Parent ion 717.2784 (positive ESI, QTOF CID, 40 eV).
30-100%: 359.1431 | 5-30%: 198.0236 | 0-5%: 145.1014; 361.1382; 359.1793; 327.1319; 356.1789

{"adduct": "[2M+H]+", "neutral_mass": "358.1351", "fragments": "145.1014 C11H13+", "formula": "C19H22N2O3S", "groups": "amide, aniline nitrogen, sulfonamide, benzene ring", "smiles": "CS(=O)(=O)Nc1ccc(C(=O)NCC2(c3ccccc3)CCC2)cc1"}
